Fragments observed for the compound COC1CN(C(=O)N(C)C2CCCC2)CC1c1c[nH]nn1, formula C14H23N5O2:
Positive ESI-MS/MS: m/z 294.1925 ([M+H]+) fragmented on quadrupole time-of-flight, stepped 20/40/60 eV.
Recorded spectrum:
peak_list <- data.frame(m_z = c(69.0703, 80.0501, 92.0501, 94.0658, 96.0562, 100.0397, 100.1126, 126.0923, 169.1093, 195.0885, 226.1306, 294.1929),
  int = c(42, 99, 123, 66, 129, 55, 126, 999, 199, 988, 320, 676),
  ion = c("C5H9+", "C5H6N+", "C6H6N+", "C6H8N+", "C4H6N3+", "C4H6NO2+", "C6H14N+", "C7H12NO+", "C7H13N4O+", "C8H11N4O2+", "C9H16N5O2+", "C14H24N5O2+"))
CCS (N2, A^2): 169.8
